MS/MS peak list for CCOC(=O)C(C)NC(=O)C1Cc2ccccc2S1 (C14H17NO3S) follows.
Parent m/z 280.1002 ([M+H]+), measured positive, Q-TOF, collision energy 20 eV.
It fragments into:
91.055 : 0.021 C7H7+
100.076 : 0.024 C5H10NO+
118.087 : 0.336 C5H12NO2+
135.027 : 0.925 C8H7S+
178.069 : 0.025 C10H12NS+
206.064 : 1.000 C11H12NOS+
234.059 : 0.127 C12H12NO2S+
280.101 : 0.039 C14H18NO3S+
CCS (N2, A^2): 161.8
